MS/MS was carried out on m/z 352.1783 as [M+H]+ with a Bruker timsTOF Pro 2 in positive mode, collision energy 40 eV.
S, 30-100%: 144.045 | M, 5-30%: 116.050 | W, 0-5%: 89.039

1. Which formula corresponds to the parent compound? C19H21N5O2
2. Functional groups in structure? amide, methoxy, benzene ring, indole, pyrrolidine
3. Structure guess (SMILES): COC1CC(c2nc(C3CC3)n[nH]2)N(C(=O)c2ccc3cc[nH]c3c2)C1
